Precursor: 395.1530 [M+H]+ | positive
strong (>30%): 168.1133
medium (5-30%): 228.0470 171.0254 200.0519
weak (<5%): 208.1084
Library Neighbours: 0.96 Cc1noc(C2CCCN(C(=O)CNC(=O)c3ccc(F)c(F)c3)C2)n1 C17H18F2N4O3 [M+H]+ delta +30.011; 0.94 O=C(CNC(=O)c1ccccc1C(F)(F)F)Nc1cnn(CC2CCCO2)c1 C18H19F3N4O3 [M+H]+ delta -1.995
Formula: C18H20F2N4O4
Precursor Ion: C18H21F2N4O4+
Groups: amide, benzene ring, piperidine
Smiles: Cc1noc(C2CCN(C(=O)CNC(=O)c3ccccc3OC(F)F)CC2)n1
Name: 2-(difluoromethoxy)-N-{2-[4-(3-methyl-1,2,4-oxadiazol-5-yl)piperidin-1-yl]-2-oxoethyl}benzamide
Instrument: Orbitrap ID-X
Collision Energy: 20% (normalized)
